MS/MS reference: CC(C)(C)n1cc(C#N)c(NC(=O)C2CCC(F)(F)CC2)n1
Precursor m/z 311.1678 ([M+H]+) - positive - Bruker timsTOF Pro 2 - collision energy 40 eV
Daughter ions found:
Product m/z:
77.0392 79.0548 99.0608 107.0496 109.0512 119.0671 121.0510 135.0306 145.0513 163.0618 172.0749 187.0982 207.1043 215.0937 217.0887 235.0997
RelativeIntensity:
5 12 82 6 100 3 5 4 5 14 4 22 4 16 15 23
ann:
- - [C6H8F+] [C7H7O+] [C4H5N4+] [C6H9F2+] [C5H5N4+] [C5H3N4O+] [C7H5N4+] [C7H7N4O+] - [C10H11N4+] [C10H12FN4+] [C11H11N4O+] [C11H10FN4+] [C11H12FN4O+]
CCS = 179.9
